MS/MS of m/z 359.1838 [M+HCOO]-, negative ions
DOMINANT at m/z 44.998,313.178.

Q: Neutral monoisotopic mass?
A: 314.1855
Q: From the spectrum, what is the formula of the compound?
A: C16H22N6O
Q: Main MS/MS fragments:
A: 313.178 C16H21N6O-
Q: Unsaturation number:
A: 9
Q: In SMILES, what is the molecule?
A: O=C(NCCNc1ccc(-n2cccn2)nn1)C1CCCCC1
Q: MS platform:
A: Orbitrap ID-X
Q: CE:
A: NCE 20
